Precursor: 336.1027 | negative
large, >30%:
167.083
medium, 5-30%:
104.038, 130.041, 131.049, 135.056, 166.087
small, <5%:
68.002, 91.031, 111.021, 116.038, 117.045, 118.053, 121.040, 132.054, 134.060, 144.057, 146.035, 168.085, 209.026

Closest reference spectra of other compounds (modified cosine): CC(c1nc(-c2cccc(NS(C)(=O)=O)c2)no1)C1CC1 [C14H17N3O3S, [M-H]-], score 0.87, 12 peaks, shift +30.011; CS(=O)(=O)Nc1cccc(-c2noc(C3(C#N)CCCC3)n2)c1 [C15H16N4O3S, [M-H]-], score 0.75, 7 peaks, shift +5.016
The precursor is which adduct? [M-H]-
MONOISOTOPIC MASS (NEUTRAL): 337.1096
Molecular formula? C15H19N3O4S
Parent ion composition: C15H18N3O4S-
Top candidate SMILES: COC(C)(c1nc(-c2cccc(NS(C)(=O)=O)c2)no1)C1CC1
Instrument: Bruker timsTOF Pro 2
Which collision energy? 60 eV
Collision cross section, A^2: 189.2
